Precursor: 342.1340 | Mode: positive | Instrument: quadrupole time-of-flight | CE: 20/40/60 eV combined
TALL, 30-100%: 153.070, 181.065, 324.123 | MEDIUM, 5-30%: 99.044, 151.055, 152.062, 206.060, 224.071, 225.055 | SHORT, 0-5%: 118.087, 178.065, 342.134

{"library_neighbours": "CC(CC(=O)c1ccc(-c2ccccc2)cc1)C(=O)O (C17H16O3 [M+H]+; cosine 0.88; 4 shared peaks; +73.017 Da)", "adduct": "[M+H]+", "formula": "C19H19NO5", "fragments": "324.123 C19H18NO4+; 181.065 C13H9O+; 153.070 C12H9+", "smiles": "C(NC(=O)c1ccccc1-c1ccccc1C(=O)O)C1COCCO1"}
